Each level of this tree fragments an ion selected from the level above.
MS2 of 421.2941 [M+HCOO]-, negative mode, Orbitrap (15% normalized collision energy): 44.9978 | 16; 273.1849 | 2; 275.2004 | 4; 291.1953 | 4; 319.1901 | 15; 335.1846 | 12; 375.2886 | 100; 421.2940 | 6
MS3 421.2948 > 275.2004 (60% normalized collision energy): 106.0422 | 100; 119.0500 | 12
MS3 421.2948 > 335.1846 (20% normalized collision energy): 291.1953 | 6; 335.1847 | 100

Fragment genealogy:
C25H41O5- -(C7H14O3)-> C18H27O2-
formula: C24H40O3
np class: Terpenoids; Steroids; Cholane steroids
smiles: CC(CCC(=O)O)C1CCC2C3CCC4CC(O)CCC4(C)C3CCC12C
name: Lithocholic acid
